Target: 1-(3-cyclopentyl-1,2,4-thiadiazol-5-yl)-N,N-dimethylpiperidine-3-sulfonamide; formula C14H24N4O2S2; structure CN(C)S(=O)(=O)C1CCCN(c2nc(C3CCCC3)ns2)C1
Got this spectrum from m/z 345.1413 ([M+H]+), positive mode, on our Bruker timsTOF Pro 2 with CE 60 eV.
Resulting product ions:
71.991 23
80.050 24
82.066 37
87.002 32
87.027 28
92.050 29
93.045 21
96.081 22
108.069 69
109.076 100
113.017 29
114.038 94
128.053 55
141.049 80
143.064 38
182.075 59
